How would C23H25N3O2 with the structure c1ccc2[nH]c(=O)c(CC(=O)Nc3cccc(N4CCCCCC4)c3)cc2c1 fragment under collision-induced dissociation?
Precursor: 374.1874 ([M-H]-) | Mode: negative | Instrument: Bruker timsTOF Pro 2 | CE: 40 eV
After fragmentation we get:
130.066 / 2 (C9H8N-)
156.045 / 3 (C10H6NO-)
158.061 / 100 (C10H8NO-)
184.041 / 78 (C11H6NO2-)
189.140 / 9 (C12H17N2-)
356.179 / 6 (C23H22N3O-)
